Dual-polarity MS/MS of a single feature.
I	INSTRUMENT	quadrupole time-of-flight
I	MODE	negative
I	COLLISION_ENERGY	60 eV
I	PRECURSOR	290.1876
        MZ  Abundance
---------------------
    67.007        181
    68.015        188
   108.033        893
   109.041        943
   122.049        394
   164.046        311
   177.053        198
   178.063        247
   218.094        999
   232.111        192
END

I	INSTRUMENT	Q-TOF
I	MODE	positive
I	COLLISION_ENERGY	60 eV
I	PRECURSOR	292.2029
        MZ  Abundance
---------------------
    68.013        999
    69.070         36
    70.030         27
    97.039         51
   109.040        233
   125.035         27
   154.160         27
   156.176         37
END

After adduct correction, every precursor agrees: 291.1949 from 290.1876 as [M-H]-; 291.1956 from 292.2029 as [M+H]+.
Predicted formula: C16H25N3O2
Product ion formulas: from the [M-H]- precursor, 218.094 C11H12N3O2-, 178.063 C8H8N3O2-, 164.046 C7H6N3O2-, 109.041 C5H5N2O-, 108.033 C5H4N2O-
Annotation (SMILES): Cc1nc(C(=O)N2CCC(CCC(C)C)CC2)cc(=O)[nH]1
